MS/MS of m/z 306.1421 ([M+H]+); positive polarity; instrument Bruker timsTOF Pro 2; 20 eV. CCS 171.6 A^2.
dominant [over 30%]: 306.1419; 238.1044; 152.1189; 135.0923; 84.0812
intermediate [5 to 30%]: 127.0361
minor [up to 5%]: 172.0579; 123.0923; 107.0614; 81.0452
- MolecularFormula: C16H17F2N3O
- Which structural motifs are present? amide, benzene ring, piperidine, pyrazole, aryl fluoride
- Output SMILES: O=C(Cc1ccc(F)c(F)c1)N1CCCCC1c1cn[nH]c1
- Common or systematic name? 2-(3,4-difluorophenyl)-1-[2-(1H-pyrazol-4-yl)piperidin-1-yl]ethan-1-one
